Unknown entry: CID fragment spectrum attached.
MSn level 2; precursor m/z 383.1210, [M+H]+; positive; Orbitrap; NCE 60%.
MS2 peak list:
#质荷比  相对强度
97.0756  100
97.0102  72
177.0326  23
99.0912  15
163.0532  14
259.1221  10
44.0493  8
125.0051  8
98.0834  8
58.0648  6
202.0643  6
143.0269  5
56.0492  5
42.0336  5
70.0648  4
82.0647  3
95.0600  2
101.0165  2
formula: C16H22N4O3S2
smiles: Cc1nc(S(=O)(=O)N2CCCN(C(=O)Cc3cccs3)CC2)cn1C
